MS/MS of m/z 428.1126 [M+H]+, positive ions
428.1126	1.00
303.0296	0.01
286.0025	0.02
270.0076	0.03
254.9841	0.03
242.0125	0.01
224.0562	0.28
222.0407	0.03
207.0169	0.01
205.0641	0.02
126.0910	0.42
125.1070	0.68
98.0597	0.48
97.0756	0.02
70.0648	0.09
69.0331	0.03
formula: C18H25N3O3S3
smiles: C1CCN(CCCNS(=O)(=O)c2cc(-c3nc(C(C)(C)C)cs3)cs2)C1=O
instrument: Orbitrap ID-X
collision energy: merged NCE 20/45/60
